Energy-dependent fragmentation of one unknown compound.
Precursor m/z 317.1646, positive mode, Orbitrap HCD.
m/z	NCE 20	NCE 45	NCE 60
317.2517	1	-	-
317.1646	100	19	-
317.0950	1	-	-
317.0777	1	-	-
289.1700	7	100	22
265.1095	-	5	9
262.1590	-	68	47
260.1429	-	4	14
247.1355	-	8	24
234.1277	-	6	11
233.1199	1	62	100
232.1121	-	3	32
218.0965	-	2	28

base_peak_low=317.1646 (C21H21N2O+); base_peak_high=233.1199 (C17H15N+)
{"adduct": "[M+H]+", "formula": "C21H20N2O", "smiles": "Cc1ccc(-c2cc(C(=O)NC3CC3)c3ccccc3n2)c(C)c1"}
